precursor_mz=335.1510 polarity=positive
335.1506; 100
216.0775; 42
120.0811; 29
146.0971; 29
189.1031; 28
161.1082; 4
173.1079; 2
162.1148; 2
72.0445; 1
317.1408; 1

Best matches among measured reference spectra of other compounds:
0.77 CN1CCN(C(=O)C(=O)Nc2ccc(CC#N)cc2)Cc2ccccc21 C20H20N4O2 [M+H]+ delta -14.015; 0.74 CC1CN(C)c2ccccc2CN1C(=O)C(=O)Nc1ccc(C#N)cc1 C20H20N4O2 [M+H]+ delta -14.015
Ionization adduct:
[M+H]+
Neutral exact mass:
334.1430
State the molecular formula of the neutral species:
C19H18N4O2
Which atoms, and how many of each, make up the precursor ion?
C19H19N4O2+
Which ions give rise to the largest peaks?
216.0775 C11H10N3O2+, 146.0971 C10H12N+, 120.0811 C8H10N+
Q: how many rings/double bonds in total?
13
What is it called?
N-(3-cyanophenyl)-2-(1-methyl-2,3,4,5-tetrahydro-1H-1,4-benzodiazepin-4-yl)-2-oxoacetamide
Annotation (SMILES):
c1ccc2c(c1)CN(C(=O)C(=O)Nc1cccc(C#N)c1)CCN2C
Which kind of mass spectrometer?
Bruker timsTOF Pro 2
CE:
20 eV
CCS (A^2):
186.4
